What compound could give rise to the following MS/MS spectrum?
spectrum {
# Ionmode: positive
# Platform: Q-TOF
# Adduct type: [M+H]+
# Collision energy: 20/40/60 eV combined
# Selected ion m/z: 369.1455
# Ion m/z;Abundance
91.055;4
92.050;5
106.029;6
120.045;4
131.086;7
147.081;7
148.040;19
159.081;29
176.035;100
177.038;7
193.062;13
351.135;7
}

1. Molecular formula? C20H20N2O5
2. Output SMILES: Cc1cccc(CC(CNC(=O)c2ccc3c(c2)OCC(=O)N3)C(=O)O)c1
